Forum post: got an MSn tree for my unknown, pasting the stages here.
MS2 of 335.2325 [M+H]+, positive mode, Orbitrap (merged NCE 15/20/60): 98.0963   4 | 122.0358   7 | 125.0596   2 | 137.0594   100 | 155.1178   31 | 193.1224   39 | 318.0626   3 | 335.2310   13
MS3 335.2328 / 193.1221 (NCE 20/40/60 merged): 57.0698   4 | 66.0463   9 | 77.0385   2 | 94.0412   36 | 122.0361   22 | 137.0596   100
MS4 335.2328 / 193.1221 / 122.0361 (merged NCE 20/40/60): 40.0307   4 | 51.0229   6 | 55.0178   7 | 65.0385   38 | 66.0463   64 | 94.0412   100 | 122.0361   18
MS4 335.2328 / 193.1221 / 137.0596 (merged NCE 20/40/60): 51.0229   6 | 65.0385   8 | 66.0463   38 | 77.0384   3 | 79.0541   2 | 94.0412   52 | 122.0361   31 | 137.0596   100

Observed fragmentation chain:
C19H31N2O3+, minus C7H14N2O gives C12H17O2+, minus C5H11 gives C7H6O2+
C19H31N2O3+, minus C7H14N2O gives C12H17O2+, minus C4H8 gives C8H9O2+
{"formula": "C19H30N2O3", "smiles": "CCCCOc1ccc(CNC(=O)NC2CCCCC2)cc1OC"}
